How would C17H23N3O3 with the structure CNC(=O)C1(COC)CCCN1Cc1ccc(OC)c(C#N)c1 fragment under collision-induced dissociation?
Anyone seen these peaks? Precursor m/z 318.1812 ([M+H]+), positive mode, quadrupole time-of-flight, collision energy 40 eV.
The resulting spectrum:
> 30 %: 146.0608 [C9H8NO+]
5–30 %: 91.0550 [C7H7+], 119.0497 [C8H7O+]
CCS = 182.0
